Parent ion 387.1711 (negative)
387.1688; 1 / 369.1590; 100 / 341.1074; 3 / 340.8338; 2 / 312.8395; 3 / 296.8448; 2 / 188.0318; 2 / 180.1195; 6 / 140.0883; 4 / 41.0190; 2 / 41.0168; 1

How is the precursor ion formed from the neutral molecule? [M-H]-. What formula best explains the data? C17H24BF3N2O4. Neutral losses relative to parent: H2O (water) to 369.1590. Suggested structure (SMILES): C(CC(C)C)(NC(=O)C(C)(C)NC(=O)c1ccccc1C(F)(F)F)B(O)O. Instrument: Orbitrap ID-X. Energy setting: 20% (normalized).
